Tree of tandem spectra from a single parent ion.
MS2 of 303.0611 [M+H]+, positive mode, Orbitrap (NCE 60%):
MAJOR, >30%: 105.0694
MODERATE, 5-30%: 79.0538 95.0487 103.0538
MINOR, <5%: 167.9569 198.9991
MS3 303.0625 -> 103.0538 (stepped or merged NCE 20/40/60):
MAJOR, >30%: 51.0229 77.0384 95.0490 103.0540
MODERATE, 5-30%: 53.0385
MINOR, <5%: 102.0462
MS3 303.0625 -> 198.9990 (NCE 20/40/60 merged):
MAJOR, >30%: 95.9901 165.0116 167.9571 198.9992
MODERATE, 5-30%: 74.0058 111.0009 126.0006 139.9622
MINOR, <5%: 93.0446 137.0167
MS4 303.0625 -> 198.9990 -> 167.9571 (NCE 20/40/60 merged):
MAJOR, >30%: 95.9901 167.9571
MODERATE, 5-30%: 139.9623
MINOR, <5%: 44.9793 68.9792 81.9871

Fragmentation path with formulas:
C15H15N2OS2+ -(C7H8N2OS2)-> C8H7+
C15H15N2OS2+ -(C8H8)-> C7H7N2OS2+ -(CH5N)-> C6H2NOS2+
Question: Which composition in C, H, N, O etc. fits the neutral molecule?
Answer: C15H14N2OS2
Question: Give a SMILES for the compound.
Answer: Cn1c(SCCc2ccccc2)nc2ccsc2c1=O
